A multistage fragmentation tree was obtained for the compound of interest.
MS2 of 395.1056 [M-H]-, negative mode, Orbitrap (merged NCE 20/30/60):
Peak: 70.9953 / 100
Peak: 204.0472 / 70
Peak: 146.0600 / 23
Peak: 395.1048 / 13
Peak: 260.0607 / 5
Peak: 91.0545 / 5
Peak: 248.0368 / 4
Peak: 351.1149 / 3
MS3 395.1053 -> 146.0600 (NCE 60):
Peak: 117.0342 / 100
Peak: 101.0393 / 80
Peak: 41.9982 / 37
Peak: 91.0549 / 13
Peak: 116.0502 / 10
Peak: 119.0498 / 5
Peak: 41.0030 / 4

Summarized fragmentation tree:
C21H19N2O4S- -(C12H11NO3S)-> C9H8NO-
Anyone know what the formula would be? C21H20N2O4S
Class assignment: Organic acids and derivatives > Carboxylic acids and derivatives > Amino acids, peptides, and analogues
Q: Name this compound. EiM08-12838
2D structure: COc1cccc(-c2nc(C)c(C(=O)NC(Cc3ccccc3)C(=O)O)s2)c1
